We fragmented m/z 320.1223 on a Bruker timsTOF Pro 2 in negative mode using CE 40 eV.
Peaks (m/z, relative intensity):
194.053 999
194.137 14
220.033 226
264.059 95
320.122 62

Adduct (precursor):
[M-H]-
Which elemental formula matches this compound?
C16H17F2N3O2
Write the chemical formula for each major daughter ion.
264.059 C12H8F2N3O2-; 220.033 C10H4F2N3O-; 194.053 C9H6F2N3-
Name:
N-[3-(2,3-difluorophenyl)-1H-pyrazol-5-yl]-5,5-dimethyloxolane-2-carboxamide
In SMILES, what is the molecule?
CC1(C)CCC(C(=O)Nc2cc(-c3cccc(F)c3F)n[nH]2)O1
